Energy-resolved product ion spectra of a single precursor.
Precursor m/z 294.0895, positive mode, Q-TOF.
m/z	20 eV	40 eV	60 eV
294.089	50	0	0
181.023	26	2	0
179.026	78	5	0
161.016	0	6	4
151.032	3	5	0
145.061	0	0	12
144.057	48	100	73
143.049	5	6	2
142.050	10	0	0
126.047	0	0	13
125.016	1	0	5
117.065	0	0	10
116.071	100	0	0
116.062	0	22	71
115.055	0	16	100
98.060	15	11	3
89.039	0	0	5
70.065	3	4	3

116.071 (C5H10NO2+) is most intense at low collision energy but is overtaken by 115.055 (C9H7+) at high collision energy.
What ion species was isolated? [M+H]+. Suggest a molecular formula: C15H16ClNO3. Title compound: 1-[2-(3-chlorophenyl)cyclopropanecarbonyl]pyrrolidine-3-carboxylic acid. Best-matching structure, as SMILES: N1(C(=O)C2CC2c2cccc(Cl)c2)CCC(C(=O)O)C1.
